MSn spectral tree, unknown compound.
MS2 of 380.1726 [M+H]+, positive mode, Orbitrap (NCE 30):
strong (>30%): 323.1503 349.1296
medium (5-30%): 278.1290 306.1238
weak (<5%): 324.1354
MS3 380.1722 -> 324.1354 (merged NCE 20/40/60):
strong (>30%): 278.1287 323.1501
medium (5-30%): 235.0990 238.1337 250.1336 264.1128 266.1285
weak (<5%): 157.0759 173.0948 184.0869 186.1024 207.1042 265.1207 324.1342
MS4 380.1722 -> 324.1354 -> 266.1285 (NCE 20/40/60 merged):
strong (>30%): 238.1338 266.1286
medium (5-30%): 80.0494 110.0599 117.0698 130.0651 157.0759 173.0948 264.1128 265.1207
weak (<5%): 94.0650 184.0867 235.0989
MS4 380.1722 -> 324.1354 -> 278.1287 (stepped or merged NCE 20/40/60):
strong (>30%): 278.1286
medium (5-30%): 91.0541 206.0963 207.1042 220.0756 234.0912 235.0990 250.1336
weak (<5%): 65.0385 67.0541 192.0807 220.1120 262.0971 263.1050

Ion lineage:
C20H22N5O3+ -(C2H4N2)-> C18H18N3O3+ -(C2H2O2)-> C16H16N3O+
C20H22N5O3+ -(C2H4N2)-> C18H18N3O3+ -(CH2O2)-> C17H16N3O+
1. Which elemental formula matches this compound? C20H21N5O3
2. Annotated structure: C1CCc2c1n(CC(=O)NC(=O)NC)c1cc(-c3cccc(C)c3)nn1c2=O
